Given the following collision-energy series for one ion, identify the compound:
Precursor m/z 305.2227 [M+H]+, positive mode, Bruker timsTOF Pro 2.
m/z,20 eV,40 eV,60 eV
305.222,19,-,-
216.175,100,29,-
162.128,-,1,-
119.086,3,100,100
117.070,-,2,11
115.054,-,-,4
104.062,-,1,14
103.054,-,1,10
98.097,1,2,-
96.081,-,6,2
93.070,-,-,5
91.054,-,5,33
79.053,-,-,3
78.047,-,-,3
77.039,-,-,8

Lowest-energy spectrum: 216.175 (C15H22N+) on top. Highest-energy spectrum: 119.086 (C9H11+) on top.
1. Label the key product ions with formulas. 216.175 C15H22N+, 119.086 C9H11+, 117.070 C9H9+, 104.062 C8H8+, 103.054 C8H7+, 91.054 C7H7+
2. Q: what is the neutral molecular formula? C18H28N2O2
3. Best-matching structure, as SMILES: CCc1cccc(CN2CCCC(N(C)CC(=O)O)CC2)c1
